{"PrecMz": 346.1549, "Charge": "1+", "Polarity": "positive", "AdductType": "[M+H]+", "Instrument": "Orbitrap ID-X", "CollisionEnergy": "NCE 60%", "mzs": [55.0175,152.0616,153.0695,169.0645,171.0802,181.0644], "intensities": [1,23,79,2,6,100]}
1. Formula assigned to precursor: C21H20N3O2+
2. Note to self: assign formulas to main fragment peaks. 181.0644 C13H9O+; 153.0695 C12H9+; 152.0616 C12H8+
3. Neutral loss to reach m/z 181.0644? C8H11N3O
4. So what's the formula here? C21H19N3O2
5. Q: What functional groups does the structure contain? amide, benzene ring
6. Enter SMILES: C1CC1c1noc(C2CN(C(=O)c3ccc(-c4ccccc4)cc3)C2)n1
